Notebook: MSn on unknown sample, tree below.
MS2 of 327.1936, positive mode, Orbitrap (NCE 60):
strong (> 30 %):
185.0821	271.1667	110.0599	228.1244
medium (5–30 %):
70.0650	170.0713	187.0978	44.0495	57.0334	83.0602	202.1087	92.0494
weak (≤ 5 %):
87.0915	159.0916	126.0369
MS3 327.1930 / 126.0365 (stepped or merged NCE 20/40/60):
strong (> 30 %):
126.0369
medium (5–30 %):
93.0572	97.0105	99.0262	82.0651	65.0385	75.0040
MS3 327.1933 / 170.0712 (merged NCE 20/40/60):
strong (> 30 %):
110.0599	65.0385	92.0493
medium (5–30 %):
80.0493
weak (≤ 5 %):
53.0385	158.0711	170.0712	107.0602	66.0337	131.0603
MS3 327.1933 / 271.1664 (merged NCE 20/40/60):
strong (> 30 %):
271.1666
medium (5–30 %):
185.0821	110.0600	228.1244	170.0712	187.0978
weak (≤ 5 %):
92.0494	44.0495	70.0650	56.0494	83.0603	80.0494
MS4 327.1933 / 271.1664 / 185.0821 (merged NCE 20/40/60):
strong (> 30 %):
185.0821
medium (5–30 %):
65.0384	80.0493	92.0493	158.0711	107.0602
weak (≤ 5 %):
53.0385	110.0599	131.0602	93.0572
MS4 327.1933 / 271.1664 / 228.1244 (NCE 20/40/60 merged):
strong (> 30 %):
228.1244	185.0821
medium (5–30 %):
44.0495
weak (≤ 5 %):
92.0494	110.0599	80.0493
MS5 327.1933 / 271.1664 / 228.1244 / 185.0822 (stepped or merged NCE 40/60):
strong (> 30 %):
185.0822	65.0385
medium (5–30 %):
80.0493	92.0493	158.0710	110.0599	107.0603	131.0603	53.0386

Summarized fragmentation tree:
C17H23N6O+, minus C7H15N3O gives C10H8N3+
C17H23N6O+, minus C3H4O gives C14H19N6+, minus C4H10N2 gives C10H9N4+
C17H23N6O+, minus C3H4O gives C14H19N6+, minus C2H5N gives C12H14N5+, minus C2H5N gives C10H9N4+
Which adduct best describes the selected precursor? [M+H]+
What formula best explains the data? C17H22N6O
In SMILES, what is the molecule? CCC(=O)N1CCN(c2ccc(Nc3cccc(C)n3)nn2)CC1
